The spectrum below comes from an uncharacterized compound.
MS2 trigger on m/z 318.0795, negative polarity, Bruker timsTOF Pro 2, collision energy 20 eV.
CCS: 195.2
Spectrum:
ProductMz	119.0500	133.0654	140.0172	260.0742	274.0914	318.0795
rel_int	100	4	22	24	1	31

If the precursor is [M-H]-, then M = 318.0795 + 1.0073 = 319.0868 Da.
Accurate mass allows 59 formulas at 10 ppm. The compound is C16H17NO4S (-3.3 ppm, 9 rings plus double bonds).
Fragment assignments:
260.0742 C14H14NO2S-, loss of C2H2O2
140.0172 C6H6NOS-, loss of C10H10O3
133.0654 C9H9O-, loss of C7H7NO3S
119.0500 C8H7O-, loss of C8H9NO3S
Annotation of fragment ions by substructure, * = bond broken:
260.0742 *Oc1ccc(C(C)NC(=O)Cc2ccsc2)cc1
140.0172 *NC(=O)Cc1ccsc1
133.0654 *COc1ccc(C(*)C)cc1
119.0500 *Oc1ccc(C(*)C)cc1
The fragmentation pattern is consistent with CC(NC(=O)Cc1ccsc1)c1ccc(OCC(=O)O)cc1, formula C16H17NO4S.
